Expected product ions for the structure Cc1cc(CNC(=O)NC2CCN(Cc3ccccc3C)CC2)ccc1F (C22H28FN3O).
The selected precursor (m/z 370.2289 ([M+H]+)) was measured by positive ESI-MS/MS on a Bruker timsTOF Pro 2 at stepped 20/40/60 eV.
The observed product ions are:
30-100%	105.071, 370.230
5-30%	77.040, 79.056, 103.055, 188.144, 205.171, 231.150
Collision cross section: 192.9
